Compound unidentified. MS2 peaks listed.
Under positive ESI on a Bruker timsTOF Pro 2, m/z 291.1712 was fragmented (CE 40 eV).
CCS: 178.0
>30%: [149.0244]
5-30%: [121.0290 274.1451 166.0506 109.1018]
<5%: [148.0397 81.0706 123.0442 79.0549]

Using [M+H]+, the arithmetic 291.1712 - 1.0073 gives 290.1639 Da for M.
Mass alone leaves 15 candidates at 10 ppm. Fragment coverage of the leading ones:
C9H22N8OS +0.7 ppm, 77%
C16H22N2O3 +3.0 ppm, 99%
C14H24F2N2S +3.8 ppm, 16%
C11H23ClN6O +6.0 ppm, 7%
C9H19FN8O2 +8.4 ppm, 7%
Best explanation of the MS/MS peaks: C16H22N2O3 (+3.0 ppm, RDBE 7).
Diagnostic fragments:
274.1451 C16H20NO3+, loss of ammonia (H3N)
166.0506 C8H8NO3+, loss of C8H15N
149.0244 C8H5O3+, loss of C8H18N2
121.0290 C7H5O2+, loss of C9H18N2O
109.1018 C8H13+, loss of C8H10N2O3
What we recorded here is 4-[(2-amino-1-cyclohexylethyl)carbamoyl]benzoic acid, with formula C16H22N2O3 and SMILES NCC(NC(=O)c1ccc(C(=O)O)cc1)C1CCCCC1.
Can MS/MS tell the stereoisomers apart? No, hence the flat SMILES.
